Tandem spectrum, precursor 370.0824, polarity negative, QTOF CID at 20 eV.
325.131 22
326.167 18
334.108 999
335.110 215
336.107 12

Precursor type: [M+Cl]-. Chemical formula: C15H18ClN5O2. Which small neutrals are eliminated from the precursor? ClH (hydrogen chloride) to 334.108. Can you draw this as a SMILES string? COC1CC(CNC(=O)c2cc(Cl)c[nH]2)N(c2ccncn2)C1.
